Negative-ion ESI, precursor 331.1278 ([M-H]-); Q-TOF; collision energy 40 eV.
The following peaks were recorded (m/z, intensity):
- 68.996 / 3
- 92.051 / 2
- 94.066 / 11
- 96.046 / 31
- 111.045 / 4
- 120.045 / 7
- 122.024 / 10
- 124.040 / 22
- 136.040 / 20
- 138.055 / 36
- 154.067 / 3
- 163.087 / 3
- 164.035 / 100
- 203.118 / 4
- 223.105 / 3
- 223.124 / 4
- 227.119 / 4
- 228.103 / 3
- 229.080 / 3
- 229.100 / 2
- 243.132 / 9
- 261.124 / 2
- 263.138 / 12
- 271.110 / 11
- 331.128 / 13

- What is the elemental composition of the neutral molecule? C15H19F3N2O3
- Assigned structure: Cc1cc(O)cc(=O)n1CC(=O)NC(C1CCCC1)C(F)(F)F
